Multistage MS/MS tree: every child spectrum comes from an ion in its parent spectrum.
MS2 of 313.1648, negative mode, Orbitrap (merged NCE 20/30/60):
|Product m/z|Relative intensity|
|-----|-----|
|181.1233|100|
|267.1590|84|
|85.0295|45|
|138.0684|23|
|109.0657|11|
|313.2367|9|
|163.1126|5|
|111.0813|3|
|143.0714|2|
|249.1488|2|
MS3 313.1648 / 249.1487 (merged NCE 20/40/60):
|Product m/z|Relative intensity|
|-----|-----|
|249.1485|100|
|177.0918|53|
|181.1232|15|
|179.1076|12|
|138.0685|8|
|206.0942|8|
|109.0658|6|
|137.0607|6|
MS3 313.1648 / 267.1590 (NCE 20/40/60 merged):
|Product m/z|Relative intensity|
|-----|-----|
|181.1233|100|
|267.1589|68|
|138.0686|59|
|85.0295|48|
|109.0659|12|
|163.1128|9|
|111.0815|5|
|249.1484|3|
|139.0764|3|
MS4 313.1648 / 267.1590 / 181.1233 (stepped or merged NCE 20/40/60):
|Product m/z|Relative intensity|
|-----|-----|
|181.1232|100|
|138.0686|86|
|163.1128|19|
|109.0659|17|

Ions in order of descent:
C16H25O6-, minus CH4O3 gives C15H21O3-
C16H25O6-, minus CH2O2 gives C15H23O4-, minus C4H6O2 gives C11H17O2-
{"adduct": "[M+HCOO]-", "formula": "C15H24O4", "class": "Prenol lipids / Monoterpenoids", "smiles": "CC(C)C(=O)C1(C(C)CC(=O)O)CCC(C)C(=O)C1", "name": "Acoric acid"}
